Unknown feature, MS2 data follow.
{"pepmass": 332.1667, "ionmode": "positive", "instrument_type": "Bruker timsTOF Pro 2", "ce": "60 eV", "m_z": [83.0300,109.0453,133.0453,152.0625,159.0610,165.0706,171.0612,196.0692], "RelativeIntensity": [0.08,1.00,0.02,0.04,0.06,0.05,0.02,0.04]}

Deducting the [M+H]+ adduct from the precursor gives 332.1667 - 1.0073 = 331.1594 Da.
Mass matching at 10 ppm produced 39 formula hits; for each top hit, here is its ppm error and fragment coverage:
C19H22FNO3 +3.2 ppm, 94%
C17H19F2N5 -4.3 ppm, 94%
C13H23FN5O2P +6.3 ppm, 90%
C12H19F2N7O2 +7.8 ppm, 88%
Although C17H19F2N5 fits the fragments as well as C19H22FNO3 does, the formula is C19H22FNO3 (+3.2 ppm, RDBE 9).
Breaking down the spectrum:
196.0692 C14H9F+, loss of C5H14NO3
152.0625 C12H8+, loss of C7H15FNO3
109.0453 C7H6F+, loss of C12H17NO3; fluorobenzyl
Putative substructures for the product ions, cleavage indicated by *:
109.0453 *Cc1ccccc1F
Annotation: CC(C)C(NCc1cccc(OCc2ccccc2F)c1)C(=O)O, C19H22FNO3
